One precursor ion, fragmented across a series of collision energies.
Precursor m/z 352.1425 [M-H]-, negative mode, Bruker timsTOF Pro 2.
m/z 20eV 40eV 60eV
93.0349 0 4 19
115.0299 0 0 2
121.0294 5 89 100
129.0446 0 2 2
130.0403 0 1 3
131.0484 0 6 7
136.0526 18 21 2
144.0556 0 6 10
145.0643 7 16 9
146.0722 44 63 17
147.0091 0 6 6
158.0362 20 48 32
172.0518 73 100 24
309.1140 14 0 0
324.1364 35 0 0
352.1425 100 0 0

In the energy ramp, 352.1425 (C18H18N5O3-) starts as the base peak and 121.0294 (C7H5O2-) ends as it.
{"fragments": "144.0556 C8H6N3-; 121.0294 C7H5O2-; 93.0349 C6H5O-", "formula": "C18H19N5O3", "smiles": "COc1ccc(OC)c(CC(=O)Nc2ccc(C)c(-n3cnnn3)c2)c1"}
